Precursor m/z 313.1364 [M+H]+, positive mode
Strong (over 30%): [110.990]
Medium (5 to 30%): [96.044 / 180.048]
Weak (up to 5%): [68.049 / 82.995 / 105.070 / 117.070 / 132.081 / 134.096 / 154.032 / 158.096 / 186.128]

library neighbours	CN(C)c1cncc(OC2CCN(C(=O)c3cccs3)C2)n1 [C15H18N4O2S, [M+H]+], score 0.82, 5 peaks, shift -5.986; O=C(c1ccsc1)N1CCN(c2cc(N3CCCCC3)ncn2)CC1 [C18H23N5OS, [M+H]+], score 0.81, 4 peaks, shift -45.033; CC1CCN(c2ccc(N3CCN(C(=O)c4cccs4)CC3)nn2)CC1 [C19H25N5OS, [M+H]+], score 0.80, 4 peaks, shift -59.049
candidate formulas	C18H20N2OS (-1.6 ppm), C10H22ClFN6S (-2.6 ppm), C11H17FN8S (+3.3 ppm); 18 CHNOPSFCl formulas within 5 ppm
formula	C18H20N2OS
smiles	O=C(c1ccsc1)N1CCC(N2CCc3ccccc3C2)C1
instrument	Orbitrap ID-X
collision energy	NCE 60
